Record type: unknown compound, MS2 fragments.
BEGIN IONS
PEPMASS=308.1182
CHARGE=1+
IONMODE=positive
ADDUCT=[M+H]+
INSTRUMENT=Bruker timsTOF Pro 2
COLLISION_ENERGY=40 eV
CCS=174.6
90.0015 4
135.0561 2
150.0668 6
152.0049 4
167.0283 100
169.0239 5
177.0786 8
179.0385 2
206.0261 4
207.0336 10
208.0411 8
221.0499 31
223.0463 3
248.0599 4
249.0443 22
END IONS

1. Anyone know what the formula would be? C13H17N5O2S
2. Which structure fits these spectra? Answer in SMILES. COc1ccc(-n2cnnc2SCC(=O)NC(C)C)cn1
